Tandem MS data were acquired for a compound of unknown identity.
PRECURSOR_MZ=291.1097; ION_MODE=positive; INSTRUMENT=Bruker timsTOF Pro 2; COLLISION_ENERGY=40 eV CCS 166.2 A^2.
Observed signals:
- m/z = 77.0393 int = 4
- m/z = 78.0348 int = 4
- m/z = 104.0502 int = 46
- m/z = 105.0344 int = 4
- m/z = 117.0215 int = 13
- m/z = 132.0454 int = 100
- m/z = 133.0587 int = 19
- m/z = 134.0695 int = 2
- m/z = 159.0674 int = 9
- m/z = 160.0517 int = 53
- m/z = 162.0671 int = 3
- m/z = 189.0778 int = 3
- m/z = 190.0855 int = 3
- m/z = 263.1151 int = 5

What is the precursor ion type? [M+H]+. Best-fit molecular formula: C13H14N4O4. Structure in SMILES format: c1cc2c(cc1C(=O)N1CCOC(C(=O)O)C1)nnn2C.
